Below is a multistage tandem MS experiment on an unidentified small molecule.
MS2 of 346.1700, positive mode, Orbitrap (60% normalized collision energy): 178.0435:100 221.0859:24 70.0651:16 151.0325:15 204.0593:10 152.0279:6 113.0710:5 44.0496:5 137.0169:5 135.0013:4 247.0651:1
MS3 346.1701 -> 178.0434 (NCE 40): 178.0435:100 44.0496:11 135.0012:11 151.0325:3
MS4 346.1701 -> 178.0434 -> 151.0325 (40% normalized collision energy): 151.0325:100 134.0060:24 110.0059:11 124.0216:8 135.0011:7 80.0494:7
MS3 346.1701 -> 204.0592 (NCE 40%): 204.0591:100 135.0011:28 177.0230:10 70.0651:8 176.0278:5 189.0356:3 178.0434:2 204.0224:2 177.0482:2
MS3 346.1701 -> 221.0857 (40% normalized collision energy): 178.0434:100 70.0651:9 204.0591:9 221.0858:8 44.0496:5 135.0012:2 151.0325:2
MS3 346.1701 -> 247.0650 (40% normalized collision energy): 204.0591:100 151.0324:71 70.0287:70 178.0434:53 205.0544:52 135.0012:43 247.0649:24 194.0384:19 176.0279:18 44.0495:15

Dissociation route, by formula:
C17H24N5OS+ -(C9H16N2O)-> C8H8N3S+ -(CHN)-> C7H7N2S+
C17H24N5OS+ -(C7H14N2O)-> C10H10N3S+
C17H24N5OS+ -(C7H11NO)-> C10H13N4S+
C17H24N5OS+ -(C6H13N)-> C11H11N4OS+
Which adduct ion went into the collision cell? [M+H]+. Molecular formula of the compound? C17H23N5OS. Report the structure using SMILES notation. O=C(NC1CCCCC1)N1CCN(c2ncnc3sccc23)CC1. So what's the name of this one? N-cyclohexyl-4-{thieno[2,3-d]pyrimidin-4-yl}piperazine-1-carboxamide.
